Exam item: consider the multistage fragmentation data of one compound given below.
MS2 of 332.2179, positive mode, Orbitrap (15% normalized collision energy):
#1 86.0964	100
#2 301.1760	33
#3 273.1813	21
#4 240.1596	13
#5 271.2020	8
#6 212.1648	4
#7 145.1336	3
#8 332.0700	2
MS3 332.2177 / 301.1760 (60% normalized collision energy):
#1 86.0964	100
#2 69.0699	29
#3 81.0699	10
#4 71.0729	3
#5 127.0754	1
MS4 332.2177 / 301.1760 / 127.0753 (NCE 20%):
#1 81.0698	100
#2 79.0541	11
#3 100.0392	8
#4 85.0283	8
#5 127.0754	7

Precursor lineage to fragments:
C15H30N3O5+, minus CH5N gives C14H25N2O5+, minus C7H14N2O3 gives C7H11O2+
Adduct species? [M+H]+
What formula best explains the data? C15H29N3O5
Superclass/class: Organooxygen compounds / Alcohols and polyols
Predicted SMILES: OC(C(=O)NO)C(CC(C)C)C(=O)NC(C(=O)NC)C(C)(C)C
Give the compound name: Marimastat
